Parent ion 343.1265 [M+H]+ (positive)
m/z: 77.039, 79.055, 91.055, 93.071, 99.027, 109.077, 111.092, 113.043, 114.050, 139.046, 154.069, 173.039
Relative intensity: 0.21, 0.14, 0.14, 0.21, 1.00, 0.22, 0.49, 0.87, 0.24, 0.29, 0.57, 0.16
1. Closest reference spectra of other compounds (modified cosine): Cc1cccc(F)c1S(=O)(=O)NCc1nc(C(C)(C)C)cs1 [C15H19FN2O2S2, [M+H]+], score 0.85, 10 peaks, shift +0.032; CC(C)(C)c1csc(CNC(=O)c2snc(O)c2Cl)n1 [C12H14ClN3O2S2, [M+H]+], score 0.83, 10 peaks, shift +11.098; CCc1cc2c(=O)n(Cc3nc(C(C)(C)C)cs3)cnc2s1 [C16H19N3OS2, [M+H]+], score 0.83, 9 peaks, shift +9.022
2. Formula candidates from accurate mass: C14H22N4O2S2 (+2.4 ppm), C13H19ClN6O3 (-4.4 ppm), C13H18N4O7 (+4.9 ppm), C13H26O6S2 (+6.3 ppm), C11H24Cl2N6S (+9.4 ppm); 76 CHNOPSFCl formulas within 10 ppm
3. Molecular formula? C14H22N4O2S2
4. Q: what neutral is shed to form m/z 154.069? C6H11N3O2S
5. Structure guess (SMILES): Cc1nn(C)c(C)c1S(=O)(=O)NCc1nc(C(C)(C)C)cs1
6. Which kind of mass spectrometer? Bruker timsTOF Pro 2
7. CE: 60 eV
8. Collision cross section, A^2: 178.9
